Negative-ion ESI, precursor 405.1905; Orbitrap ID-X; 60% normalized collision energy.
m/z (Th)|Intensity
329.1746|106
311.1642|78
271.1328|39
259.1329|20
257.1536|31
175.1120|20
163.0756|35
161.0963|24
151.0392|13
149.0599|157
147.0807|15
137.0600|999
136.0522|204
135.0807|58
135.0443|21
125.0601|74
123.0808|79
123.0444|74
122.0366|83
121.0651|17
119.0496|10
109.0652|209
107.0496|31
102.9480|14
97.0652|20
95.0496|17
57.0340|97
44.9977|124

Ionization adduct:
[M+HCOO]-
Parent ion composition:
C22H29O7-
Ion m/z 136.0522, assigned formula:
C8H8O2-
For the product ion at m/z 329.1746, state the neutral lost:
C2H4O3
Which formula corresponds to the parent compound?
C21H28O5
Substructures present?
ketone, alcohol, steroid-type tetracycle
Structural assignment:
CC12CCC(=O)C=C1CCC1C2C(=O)CC2(C)C1CCC2(O)C(=O)CO
What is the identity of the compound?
cortisone
Reported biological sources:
Homo sapiens
